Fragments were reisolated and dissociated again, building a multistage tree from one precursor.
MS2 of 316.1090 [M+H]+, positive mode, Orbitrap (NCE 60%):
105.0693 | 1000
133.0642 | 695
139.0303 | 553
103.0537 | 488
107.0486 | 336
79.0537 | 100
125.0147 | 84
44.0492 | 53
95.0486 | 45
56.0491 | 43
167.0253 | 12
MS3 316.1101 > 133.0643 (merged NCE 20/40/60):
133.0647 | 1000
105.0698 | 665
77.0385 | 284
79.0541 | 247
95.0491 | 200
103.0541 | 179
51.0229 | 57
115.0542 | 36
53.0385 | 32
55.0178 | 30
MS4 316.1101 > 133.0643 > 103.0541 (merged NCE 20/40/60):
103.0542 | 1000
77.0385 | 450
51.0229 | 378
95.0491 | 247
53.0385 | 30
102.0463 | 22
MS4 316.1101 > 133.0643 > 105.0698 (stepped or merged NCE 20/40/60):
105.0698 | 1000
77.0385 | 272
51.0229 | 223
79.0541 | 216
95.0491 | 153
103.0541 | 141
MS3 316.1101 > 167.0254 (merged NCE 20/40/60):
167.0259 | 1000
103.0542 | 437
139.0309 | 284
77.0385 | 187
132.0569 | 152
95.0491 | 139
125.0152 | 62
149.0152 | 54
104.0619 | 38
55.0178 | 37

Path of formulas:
C18H19ClNO2+ -(C9H10ClNO)-> C9H9O+ -(CH2O)-> C8H7+
C18H19ClNO2+ -(C9H10ClNO)-> C9H9O+ -(CO)-> C8H9+
C18H19ClNO2+ -(C9H11NO)-> C9H8ClO+
FORMULA	C18H18ClNO2
SMILES	O=C(CCc1cccc(Cl)c1)NCC1COc2ccccc21
